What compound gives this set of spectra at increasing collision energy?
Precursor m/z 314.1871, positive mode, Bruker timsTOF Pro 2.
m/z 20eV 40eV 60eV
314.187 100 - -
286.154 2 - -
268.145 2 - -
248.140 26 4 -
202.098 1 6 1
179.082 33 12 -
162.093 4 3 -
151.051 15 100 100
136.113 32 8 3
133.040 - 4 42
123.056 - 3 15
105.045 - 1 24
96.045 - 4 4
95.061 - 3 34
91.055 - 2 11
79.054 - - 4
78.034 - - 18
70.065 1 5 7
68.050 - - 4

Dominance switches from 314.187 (C18H24N3O2+) to 151.051 (C7H7N2O2+) across the collision energy range.
{"adduct": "[M+H]+", "fragments": "248.140 C13H18N3O2+; 179.082 C9H11N2O2+; 151.051 C7H7N2O2+; 136.113 C9H14N+; 133.040 C7H5N2O+; 123.056 C6H7N2O+; 105.045 C6H5N2+; 95.061 C5H7N2+", "formula": "C18H23N3O2", "smiles": "CCOc1ncc(C)cc1NC(=O)N1CC2C3C=CC(C3)C2C1"}
